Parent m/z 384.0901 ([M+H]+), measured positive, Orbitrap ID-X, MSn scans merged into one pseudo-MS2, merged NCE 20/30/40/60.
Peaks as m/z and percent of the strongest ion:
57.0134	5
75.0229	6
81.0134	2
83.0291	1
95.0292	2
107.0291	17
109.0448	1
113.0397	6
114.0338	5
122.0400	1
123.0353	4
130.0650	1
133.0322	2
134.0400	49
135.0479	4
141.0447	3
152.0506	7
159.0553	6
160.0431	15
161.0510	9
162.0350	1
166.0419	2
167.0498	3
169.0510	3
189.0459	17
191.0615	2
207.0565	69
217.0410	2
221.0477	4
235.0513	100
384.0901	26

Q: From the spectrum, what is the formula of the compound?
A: C20H15ClFN3O2
Q: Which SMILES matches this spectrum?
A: O=C(c1nn(-c2ccc(F)cc2)ccc1=O)N1CCCc2cc(Cl)ccc21
